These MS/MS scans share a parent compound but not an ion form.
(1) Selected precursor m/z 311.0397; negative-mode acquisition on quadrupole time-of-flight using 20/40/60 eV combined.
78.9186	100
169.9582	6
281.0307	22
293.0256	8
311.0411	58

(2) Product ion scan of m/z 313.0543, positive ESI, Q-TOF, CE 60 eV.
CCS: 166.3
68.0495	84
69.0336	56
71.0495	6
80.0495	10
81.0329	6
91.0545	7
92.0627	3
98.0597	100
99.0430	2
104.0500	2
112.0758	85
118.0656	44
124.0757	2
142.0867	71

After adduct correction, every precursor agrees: 312.0470 from 311.0397 as [M-H]-, 312.0470 from 313.0543 as [M+H]+.
{"formula": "C13H17BrN2O2", "fragments": "from the [M+H]+ precursor, 142.0867 C7H12NO2+; 112.0758 C6H10NO+; 98.0597 C5H8NO+; 69.0336 C4H5O+; 68.0495 C4H6N+", "smiles": "O=C(NCCNc1cccc(Br)c1)C1CCOC1", "name": "N-{2-[(3-bromophenyl)amino]ethyl}oxolane-3-carboxamide"}
